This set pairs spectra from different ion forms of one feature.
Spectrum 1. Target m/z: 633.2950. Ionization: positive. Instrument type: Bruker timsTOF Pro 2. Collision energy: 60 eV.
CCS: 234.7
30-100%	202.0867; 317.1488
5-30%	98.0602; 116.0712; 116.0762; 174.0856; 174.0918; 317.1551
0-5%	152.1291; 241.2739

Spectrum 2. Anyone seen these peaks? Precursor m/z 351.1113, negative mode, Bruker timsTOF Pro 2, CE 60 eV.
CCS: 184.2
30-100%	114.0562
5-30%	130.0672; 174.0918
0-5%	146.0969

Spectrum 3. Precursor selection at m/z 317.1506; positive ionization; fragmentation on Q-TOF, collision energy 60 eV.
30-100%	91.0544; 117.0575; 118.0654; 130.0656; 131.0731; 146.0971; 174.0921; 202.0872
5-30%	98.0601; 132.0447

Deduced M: 316.1439 from 633.2950 as [2M+H]+, 316.1419 from 351.1113 as [M+Cl]-, 316.1433 from 317.1506 as [M+H]+.
{"formula": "C17H20N2O4", "fragments": "from the [M+Cl]- precursor, 174.0918 C11H12NO-, 146.0969 C10H12N-, 130.0672 C9H8N-, 114.0562 C5H8NO2-", "smiles": "Cc1ccc(N2CCC(C(=O)N3CCC(C(=O)O)C3)C2=O)cc1"}
